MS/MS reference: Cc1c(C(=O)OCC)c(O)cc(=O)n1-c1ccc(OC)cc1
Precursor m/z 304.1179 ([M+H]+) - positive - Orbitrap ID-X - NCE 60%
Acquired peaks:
strong (>30%): 148.0755 216.0655 190.0860 147.0676
medium (5-30%): 175.0627 276.0865 258.0759 234.0760 188.0706 173.0470 67.0177 68.9969 158.0598 215.0575
weak (<5%): 172.0758 187.0628
